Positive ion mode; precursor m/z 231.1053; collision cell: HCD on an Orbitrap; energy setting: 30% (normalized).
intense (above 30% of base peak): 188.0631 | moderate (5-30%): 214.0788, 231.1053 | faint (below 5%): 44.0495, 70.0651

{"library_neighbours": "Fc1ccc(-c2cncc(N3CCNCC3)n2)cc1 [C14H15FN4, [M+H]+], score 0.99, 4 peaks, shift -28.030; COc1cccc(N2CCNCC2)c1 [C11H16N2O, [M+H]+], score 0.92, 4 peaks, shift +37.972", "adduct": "[M+H]+", "neutral_mass": "230.0979", "candidate_formulas": "C9H12F2N4O (+0.5 ppm), C11H18O3S (+1.6 ppm), C11H16ClFN2 (-2.5 ppm), C6H13F3N4O2 (-4.5 ppm)", "formula": "C9H12F2N4O", "fragments": "214.0788 C9H10F2N3O+; 188.0631 C7H8F2N3O+; 70.0651 C4H8N+", "smiles": "O=c1cc(C(F)F)[nH]c(N2CCNCC2)n1"}
